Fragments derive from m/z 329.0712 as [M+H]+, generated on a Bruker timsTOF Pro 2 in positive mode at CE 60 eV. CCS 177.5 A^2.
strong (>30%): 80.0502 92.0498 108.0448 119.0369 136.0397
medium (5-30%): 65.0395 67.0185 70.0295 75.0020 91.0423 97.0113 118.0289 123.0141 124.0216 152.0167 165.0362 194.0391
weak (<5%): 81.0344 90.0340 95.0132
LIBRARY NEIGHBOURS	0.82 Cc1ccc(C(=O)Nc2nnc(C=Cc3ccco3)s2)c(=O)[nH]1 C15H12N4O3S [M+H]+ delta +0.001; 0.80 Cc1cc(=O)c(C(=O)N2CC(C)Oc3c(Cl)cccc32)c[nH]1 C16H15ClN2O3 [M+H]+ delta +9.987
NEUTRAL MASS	328.0630
CANDIDATE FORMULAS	C13H17N2O4PS (-2.3 ppm), C15H12N4O3S (+2.8 ppm), C22H13ClO (-4.8 ppm), C12H22ClO4PS (-7.8 ppm); 93 CHNOPSFCl formulas within 10 ppm
FORMULA	C15H12N4O3S
RDBE	12
SMILES	Cc1cc(=O)c(C(=O)Nc2nnc(C=Cc3ccco3)s2)c[nH]1
NAME	N-{5-[2-(furan-2-yl)ethenyl]-1,3,4-thiadiazol-2-yl}-6-methyl-4-oxo-1,4-dihydropyridine-3-carboxamide
